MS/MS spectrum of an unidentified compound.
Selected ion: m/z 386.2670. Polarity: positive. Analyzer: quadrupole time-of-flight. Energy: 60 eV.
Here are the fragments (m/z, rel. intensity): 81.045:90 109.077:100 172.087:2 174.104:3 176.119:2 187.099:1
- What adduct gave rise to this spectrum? [M+H]+
- State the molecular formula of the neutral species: C20H31N7O
- Assigned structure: CCn1cc(CN(C)C(=O)c2nc(C)c(C)c(N3CCC(N(C)C)C3)n2)cn1
